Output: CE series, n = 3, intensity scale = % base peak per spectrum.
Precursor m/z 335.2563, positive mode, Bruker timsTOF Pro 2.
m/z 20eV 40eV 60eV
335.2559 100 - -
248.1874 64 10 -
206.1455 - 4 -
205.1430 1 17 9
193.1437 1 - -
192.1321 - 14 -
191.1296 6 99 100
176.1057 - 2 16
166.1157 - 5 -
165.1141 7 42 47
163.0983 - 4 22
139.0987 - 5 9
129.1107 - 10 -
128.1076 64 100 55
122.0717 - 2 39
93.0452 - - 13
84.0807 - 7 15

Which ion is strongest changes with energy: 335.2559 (C17H31N6O+) at the low end, 191.1296 (C10H15N4+) at the high end.
1. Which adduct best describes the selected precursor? [M+H]+
2. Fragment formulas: 248.1874 C13H22N5+, 205.1430 C11H17N4+, 191.1296 C10H15N4+, 165.1141 C8H13N4+, 163.0983 C8H11N4+, 128.1076 C7H14NO+, 122.0717 C6H8N3+, 93.0452 C5H5N2+
3. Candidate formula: C17H30N6O
4. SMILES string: CC(CN1CCOCC1)N1CCN(c2ccnc(N(C)C)n2)CC1
